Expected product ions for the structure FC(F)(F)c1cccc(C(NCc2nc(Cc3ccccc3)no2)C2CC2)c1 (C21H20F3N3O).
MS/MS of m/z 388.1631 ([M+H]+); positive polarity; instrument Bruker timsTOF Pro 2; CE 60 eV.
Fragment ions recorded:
DOMINANT, over 30%: 159.042 [C8H6F3+], 164.043
INTERMEDIATE, 5 to 30%: 109.045 [C7H6F+], 115.054, 128.062, 129.070 [C10H9+], 130.078, 133.046, 151.036 [C9H5F2+], 159.060 [C11H8F+], 177.051 [C11H7F2+], 179.067 [C11H9F2+], 199.073 [C11H10F3+]
MINOR, up to 5%: 139.036 [C8H5F2+], 146.053, 171.042 [C9H6F3+], 184.050, 197.057 [C11H8F3+]
Collision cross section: 188.6
